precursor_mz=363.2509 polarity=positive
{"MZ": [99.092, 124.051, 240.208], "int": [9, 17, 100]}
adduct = [M+H]+
formula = C18H30N6O2
precursor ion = C18H31N6O2+
smiles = C1CN(C(=O)Nc2ccnn2C)CCN1CC(=O)N1CC(C)CC(C)C1
name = 4-[2-(3,5-dimethylpiperidin-1-yl)-2-oxoethyl]-N-(1-methyl-1H-pyrazol-5-yl)piperazine-1-carboxamide
instrument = Bruker timsTOF Pro 2
collision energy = 20 eV
ccs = 197.7
